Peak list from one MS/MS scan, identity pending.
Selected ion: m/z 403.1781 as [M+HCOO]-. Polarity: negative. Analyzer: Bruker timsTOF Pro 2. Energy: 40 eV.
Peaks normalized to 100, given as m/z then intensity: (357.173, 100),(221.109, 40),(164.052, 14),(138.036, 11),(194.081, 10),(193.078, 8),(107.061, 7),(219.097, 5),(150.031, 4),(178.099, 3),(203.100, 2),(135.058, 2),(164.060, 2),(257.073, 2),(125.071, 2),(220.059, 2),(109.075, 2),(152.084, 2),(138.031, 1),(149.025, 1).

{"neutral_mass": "358.1805", "fragments": "357.173 C19H22FN4O2-; 221.109 C12H14FN2O-; 193.078 C10H10FN2O-; 164.052 C9H7FNO-; 138.036 C7H5FNO-", "formula": "C19H23FN4O2", "rdbe": "10", "smiles": "Cc1n[nH]c(C)c1CC(=O)N1CCCN(C(=O)c2ccc(F)cc2)CC1"}
